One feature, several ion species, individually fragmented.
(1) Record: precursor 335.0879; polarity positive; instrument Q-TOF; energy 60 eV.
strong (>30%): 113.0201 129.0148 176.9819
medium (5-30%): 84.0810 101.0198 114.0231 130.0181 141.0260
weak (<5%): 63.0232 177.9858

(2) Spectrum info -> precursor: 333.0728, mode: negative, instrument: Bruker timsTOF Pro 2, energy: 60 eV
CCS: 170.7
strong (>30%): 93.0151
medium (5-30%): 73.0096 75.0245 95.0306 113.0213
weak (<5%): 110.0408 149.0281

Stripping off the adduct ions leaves 334.0806 from 335.0879 as [M+H]+, 334.0801 from 333.0728 as [M-H]-.
Top-ranked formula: C13H16F2N2O4S
Label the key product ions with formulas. from the [M-H]- precursor, 113.0213 C6H3F2-, 95.0306 C6H4F-, 93.0151 C6H2F-, 75.0245 C6H3-
SMILES: O=C(CNS(=O)(=O)c1c(F)cccc1F)N1CCC(O)CC1
Molecule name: 2,6-difluoro-N-[2-(4-hydroxypiperidin-1-yl)-2-oxoethyl]benzene-1-sulfonamide
